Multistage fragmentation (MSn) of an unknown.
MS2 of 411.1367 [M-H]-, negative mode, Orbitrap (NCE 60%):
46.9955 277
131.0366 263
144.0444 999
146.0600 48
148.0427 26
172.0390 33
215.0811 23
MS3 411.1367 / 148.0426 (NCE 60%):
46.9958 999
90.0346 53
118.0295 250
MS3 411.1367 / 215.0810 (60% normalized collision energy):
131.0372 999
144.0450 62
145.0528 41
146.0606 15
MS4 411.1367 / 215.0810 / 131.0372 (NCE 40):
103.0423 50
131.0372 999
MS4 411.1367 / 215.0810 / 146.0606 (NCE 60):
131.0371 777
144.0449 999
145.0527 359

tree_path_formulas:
C22H23N2O4S-, minus C10H12O2S gives C12H11N2O2-, minus C4H6NO gives C8H5NO-
C22H23N2O4S-, minus C10H12O2S gives C12H11N2O2-, minus C3H3NO gives C9H8NO-
{"formula": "C22H24N2O4S", "smiles": "CSCCC(NC(=O)Cn1ccc2cc(OCc3ccccc3)ccc21)C(=O)O"}
